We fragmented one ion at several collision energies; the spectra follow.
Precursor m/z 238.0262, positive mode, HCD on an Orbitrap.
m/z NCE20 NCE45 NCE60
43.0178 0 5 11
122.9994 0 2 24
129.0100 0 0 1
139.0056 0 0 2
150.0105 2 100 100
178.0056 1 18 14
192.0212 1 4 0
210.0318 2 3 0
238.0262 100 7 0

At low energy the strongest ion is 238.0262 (C11H9ClNO3+), but at high energy 150.0105 (C8H5ClN+) outgrows it.
adduct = [M+H]+
fragments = 178.0056 C9H5ClNO+; 150.0105 C8H5ClN+
formula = C11H8ClNO3
smiles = Cc1oc(-c2ccc(Cl)cc2)nc1C(=O)O
